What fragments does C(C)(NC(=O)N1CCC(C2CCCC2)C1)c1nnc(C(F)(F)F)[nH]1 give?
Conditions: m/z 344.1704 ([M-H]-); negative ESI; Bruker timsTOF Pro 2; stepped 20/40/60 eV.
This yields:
MZ: [134.0223,162.0283,205.0343,344.1705]
height: [5,100,28,53]
ion: [null,"C5H3F3N3-","C6H4F3N4O-","C15H21F3N5O-"]
